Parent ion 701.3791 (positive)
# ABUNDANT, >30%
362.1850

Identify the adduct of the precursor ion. [2M+Na]+. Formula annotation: C20H25N3O2. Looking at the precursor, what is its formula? C40H50N6NaO4+. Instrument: Bruker timsTOF Pro 2. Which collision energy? 40 eV. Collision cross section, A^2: 275.7.
